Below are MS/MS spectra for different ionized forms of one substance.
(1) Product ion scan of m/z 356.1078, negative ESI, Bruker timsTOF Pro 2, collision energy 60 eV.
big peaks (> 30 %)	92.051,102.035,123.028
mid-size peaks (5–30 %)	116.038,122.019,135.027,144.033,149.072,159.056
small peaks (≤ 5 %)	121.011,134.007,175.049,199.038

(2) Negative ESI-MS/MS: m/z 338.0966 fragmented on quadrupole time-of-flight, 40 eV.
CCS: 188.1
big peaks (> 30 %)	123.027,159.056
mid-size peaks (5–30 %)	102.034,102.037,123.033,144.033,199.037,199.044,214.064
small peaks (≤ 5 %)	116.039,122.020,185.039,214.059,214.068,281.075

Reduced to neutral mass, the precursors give 357.1151 from 356.1078 as [M-H]-, 357.1144 from 338.0966 as [M-H-H2O]-.
1. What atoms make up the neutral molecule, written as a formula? C18H19N3O3S
2. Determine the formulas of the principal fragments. from the [M-H-H2O]- precursor, 159.056 C9H7N2O-; 144.033 C8H4N2O-; 123.027 C7H7S-; 102.034 C7H4N-
3. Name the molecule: 2-[2-({4H,5H,6H-cyclopenta[b]thiophen-2-yl}formamido)acetamido]-N-methylbenzamide
4. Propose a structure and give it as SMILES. CNC(=O)c1ccccc1NC(=O)CNC(=O)c1cc2c(s1)CCC2
